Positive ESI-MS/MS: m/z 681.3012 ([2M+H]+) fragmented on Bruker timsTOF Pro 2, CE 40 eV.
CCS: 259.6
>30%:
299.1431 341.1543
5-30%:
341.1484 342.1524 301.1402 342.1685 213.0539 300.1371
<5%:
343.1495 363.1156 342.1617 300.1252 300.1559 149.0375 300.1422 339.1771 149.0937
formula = C16H24N2O4S
smiles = CC(C)c1ccc(OC)c(S(=O)(=O)N2CCN(C(C)=O)CC2)c1
